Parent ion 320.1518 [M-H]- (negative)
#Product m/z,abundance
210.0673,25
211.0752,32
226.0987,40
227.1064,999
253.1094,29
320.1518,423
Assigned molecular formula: C18H19N5O. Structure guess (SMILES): Cc1ccc(Oc2ccc(Nc3cc(C(C)C)ncn3)cc2)nn1. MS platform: Orbitrap ID-X, MSn scans merged into one pseudo-MS2. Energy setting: NCE 20/40/45/60 merged.
